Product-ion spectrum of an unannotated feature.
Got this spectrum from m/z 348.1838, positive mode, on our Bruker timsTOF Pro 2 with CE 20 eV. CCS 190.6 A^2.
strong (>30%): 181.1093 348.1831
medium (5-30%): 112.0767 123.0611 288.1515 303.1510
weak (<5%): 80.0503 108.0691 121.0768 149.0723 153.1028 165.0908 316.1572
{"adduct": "[M+H]+", "fragments": "123.0611 C8H8F+, 112.0767 C6H10NO+", "formula": "C17H22FN5O2", "rdbe": "9", "smiles": "COC1CN(CC(=O)NCc2ccc(C)c(F)c2)CC1c1c[nH]nn1"}
